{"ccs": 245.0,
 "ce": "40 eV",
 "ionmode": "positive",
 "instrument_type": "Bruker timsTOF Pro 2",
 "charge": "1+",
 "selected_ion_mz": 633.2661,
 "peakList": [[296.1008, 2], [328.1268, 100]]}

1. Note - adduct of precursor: [2M+Na]+
2. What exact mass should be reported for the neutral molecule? 305.1376
3. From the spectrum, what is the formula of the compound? C15H19N3O4
4. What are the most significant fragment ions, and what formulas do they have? 328.1268 C15H19N3NaO4+
5. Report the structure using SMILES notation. O(C)CCn1ccc2cc(NC(=O)CNC(=O)OC)ccc21
6. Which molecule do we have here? methyl N-({[1-(2-methoxyethyl)-1H-indol-5-yl]carbamoyl}methyl)carbamate
